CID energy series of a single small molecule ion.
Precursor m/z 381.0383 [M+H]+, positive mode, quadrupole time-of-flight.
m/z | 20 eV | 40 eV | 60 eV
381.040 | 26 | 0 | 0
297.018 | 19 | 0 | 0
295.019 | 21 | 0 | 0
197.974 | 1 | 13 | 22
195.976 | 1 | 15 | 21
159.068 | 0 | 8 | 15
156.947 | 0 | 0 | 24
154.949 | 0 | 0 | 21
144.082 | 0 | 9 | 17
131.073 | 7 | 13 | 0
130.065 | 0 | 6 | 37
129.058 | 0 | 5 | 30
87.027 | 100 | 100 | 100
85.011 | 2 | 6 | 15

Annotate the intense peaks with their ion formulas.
295.019 C11H12BrN4O+; 159.068 C8H7N4+; 154.949 C6H4Br+; 87.027 C4H7S+; 85.011 C4H5S+
Formula:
C15H17BrN4OS
Deduced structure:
Cc1c(C(=O)N(C)C2CCSC2)nnn1-c1cccc(Br)c1
